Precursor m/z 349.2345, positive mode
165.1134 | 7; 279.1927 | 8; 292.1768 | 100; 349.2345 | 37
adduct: [M+H]+
formula: C17H28N6O2
groups: amide; tertiary amine; piperazine; pyrimidine
smiles: CCCC(=O)NCC(=O)Nc1c(C)nc(N2CCN(C)CC2)nc1C
instrument: Orbitrap ID-X
collision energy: NCE 30
